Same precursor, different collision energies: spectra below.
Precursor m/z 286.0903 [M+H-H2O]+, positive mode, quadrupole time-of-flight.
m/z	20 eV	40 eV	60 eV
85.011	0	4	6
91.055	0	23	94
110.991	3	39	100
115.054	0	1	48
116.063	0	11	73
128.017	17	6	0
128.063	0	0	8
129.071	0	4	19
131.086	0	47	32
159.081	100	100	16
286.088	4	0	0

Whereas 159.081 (C11H11O+) is the most intense fragment under gentle conditions, 110.991 (C5H3OS+) prevails under harsh ones.
FRAGMENTS	159.081 C11H11O+; 131.086 C10H11+; 129.071 C10H9+; 128.017 C5H6NOS+; 116.063 C9H8+; 115.054 C9H7+; 110.991 C5H3OS+; 91.055 C7H7+
FORMULA	C16H17NO3S
SMILES	Cc1cccc(CC(CNC(=O)c2cccs2)C(=O)O)c1
